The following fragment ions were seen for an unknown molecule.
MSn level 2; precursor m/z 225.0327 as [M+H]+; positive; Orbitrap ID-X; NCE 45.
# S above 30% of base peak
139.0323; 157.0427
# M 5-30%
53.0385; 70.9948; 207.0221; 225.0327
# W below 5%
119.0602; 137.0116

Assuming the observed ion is [M+H]+, M is 225.0327 - 1.0073 = 224.0254 Da.
Entry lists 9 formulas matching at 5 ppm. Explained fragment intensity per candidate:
C7H10F2N2S2 +0.3 ppm, 35%
C9H8N2O3S -0.6 ppm, 99%
C8H10ClFO4 +1.2 ppm, 95%
C9H5F5O -2.8 ppm, 14%
Most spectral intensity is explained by C9H8N2O3S; it sits at -0.6 ppm with RDBE 7.
What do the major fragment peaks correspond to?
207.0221 C9H7N2O2S+, loss of water (H2O)
139.0323 C6H7N2S+, loss of C3H2O3
Substructure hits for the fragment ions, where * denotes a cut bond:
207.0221 *C(=O)c1cnc2sc(C)c(C)n2c1=O
Answer: C9H8N2O3S, Cc1sc2ncc(C(=O)O)c(=O)n2c1C
